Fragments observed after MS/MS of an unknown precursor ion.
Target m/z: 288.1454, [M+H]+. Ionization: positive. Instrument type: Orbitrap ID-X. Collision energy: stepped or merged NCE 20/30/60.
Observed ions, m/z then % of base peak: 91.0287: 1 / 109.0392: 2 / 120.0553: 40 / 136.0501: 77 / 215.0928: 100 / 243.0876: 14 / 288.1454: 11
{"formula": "C14H17N5O2", "smiles": "CN(C)C(=O)C1CCCN1C(=O)c1nccn2ccnc12"}
